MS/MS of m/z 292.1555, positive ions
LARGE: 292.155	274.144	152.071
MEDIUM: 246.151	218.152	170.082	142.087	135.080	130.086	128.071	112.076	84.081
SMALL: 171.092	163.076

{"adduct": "[M+H]+", "candidate_formulas": "C16H21NO4 (+4.0 ppm), C10H22N5O3P (+7.5 ppm), C13H25NO4S (-7.6 ppm), C11H19F2N5O2 (-8.4 ppm); 17 CHNOPSFCl formulas within 10 ppm", "formula": "C16H21NO4", "neutral_losses": "H2O (water) to 274.144", "diagnostic_ions": "84.081 = tetrahydropyridinium (piperidine type)", "smiles": "Cc1ccc(OCC(=O)N2CCCC(C(=O)O)C2)cc1C", "instrument": "Bruker timsTOF Pro 2", "collision_energy": "20 eV", "ccs": "171.2"}
